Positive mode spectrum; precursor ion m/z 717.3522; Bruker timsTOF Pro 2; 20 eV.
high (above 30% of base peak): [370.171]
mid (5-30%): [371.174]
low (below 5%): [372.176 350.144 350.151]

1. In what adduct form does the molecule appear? [2M+Na]+
2. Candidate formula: C16H24F3N3O2
3. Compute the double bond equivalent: 5
